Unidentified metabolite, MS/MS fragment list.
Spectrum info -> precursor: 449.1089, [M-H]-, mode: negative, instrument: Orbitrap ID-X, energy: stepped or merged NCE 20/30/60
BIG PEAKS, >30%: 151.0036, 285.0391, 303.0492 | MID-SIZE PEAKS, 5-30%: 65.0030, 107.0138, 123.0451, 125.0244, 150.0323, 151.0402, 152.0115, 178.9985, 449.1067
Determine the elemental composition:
C21H22O11
Inferred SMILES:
O(C1OC(C)C(O)C(O)C1O)C1C(=O)c2c(O)cc(O)cc2OC1c1ccc(O)c(O)c1
Which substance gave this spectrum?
Astilbin
